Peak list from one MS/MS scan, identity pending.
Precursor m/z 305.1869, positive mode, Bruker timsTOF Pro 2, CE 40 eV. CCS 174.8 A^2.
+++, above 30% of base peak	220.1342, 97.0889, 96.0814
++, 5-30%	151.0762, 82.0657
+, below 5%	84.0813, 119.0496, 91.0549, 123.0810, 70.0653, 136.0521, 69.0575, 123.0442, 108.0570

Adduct [M+H]+ -> M = 305.1869 - 1.0073 = 304.1796 Da
Against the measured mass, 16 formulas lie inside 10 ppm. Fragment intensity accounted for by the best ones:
C17H24N2O3 +3.1 ppm, 98%
C11H25N6O2P +6.5 ppm, 97%
C10H21FN8O2 +8.1 ppm, 99%
Coverage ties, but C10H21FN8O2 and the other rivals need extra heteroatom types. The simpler C17H24N2O3 is right (+3.1 ppm; RDBE 7).
Interpretation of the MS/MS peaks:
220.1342 C13H18NO2+, loss of C4H7NO
151.0762 C9H11O2+, loss of C8H14N2O
97.0889 C6H11N+, loss of C11H14NO3
96.0814 C6H10N+, loss of C11H15NO3
84.0813 C5H10N+, loss of C12H15NO3
82.0657 C5H8N+, loss of C12H17NO3
Which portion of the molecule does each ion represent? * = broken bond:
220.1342 *C1CCCN1CCOc1ccc(OC)cc1
151.0762 *CCOc1ccc(OC)cc1
97.0889 *CCN1CCCC1*
96.0814 *CCN1CCCC1*
Taken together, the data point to COc1ccc(OCCN2CCCC2C(=O)NC2CC2)cc1 (C17H24N2O3).
